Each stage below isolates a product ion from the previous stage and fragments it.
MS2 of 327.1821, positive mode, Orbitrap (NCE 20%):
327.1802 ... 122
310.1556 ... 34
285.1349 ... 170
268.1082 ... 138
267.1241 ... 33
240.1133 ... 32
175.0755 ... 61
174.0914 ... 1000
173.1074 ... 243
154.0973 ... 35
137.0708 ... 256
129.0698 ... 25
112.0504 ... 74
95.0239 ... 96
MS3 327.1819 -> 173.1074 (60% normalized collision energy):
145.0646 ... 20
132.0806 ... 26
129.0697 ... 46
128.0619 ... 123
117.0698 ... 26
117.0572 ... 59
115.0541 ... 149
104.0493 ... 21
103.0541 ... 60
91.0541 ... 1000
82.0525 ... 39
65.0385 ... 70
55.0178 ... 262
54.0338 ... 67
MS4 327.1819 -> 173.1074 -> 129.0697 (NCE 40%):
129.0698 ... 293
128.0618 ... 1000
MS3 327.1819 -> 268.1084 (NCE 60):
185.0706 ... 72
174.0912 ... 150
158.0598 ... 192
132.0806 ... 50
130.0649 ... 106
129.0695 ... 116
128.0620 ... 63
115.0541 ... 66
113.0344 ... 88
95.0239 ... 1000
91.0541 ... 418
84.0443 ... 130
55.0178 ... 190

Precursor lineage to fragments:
C18H23N4O2+ -(C7H10N2O2)-> C11H13N2+ -(CH4N2)-> C10H9+
C18H23N4O2+ -(C3H9N)-> C15H14N3O2+
Adduct: [M+H]+
Formula: C18H22N4O2
Smiles: O=C1CCC(NC(=O)c2ccnn2C(C)C)C(c2ccccc2)N1
